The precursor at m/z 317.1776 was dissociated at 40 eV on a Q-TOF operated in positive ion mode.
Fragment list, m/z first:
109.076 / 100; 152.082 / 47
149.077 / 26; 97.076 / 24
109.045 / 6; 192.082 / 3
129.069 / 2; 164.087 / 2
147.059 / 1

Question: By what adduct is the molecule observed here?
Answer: [M+H]+
Question: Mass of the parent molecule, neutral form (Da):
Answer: 316.1699
Question: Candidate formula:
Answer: C17H21FN4O
Question: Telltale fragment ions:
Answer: 109.045 = fluorobenzyl
Question: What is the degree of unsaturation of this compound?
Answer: 9
Question: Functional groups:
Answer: urea; benzene ring; pyrrolidine; pyrazole; aryl fluoride
Question: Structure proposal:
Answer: Cc1c(CNC(=O)N2CCCC2c2ccc(F)cc2)cnn1C
